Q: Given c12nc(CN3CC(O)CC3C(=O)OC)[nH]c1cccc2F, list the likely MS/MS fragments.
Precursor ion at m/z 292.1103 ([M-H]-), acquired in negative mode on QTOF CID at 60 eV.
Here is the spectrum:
66.0342/3 [C4H4N-],114.0218/3,115.0301/6 [C7H3N2-],129.0450/10 [C8H5N2-],135.0365/16 [C7H4FN2-],148.0446/100 [C8H5FN2-],160.0320/10 [C8H3FN3-],214.0789/7 [C12H9FN3-]
CCS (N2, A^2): 167.0
